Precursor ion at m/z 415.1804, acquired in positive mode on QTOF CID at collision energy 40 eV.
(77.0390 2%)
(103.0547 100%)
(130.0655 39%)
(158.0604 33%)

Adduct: [M+H]+
Formula: C21H26N4O3S
Fragments: 158.0604 C10H8NO+, 130.0655 C9H8N+
Rdbe: 11
Smiles: c1(Cn2nc(C)c(S(=O)(=O)N3CCC(C)CC3)c2C)coc(-c2ccccc2)n1
